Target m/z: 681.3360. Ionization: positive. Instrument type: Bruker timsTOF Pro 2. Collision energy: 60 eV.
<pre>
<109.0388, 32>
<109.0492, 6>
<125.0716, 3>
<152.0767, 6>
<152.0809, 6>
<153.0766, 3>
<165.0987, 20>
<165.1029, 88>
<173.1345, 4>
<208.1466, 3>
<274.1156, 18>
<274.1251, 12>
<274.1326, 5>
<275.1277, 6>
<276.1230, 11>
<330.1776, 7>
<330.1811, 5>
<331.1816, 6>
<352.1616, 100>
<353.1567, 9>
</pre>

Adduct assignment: [2M+Na]+
What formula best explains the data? C18H23N3O3
For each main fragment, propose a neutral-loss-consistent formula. 208.1466 C11H18N3O+
RDB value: 9
Known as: 4-[1-(butan-2-yl)-5-methyl-1H-pyrazole-4-carbonyl]-2,3,4,5-tetrahydro-1,4-benzoxazepin-8-ol
What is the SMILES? CCC(C)n1ncc(C(=O)N2CCOc3cc(O)ccc3C2)c1C
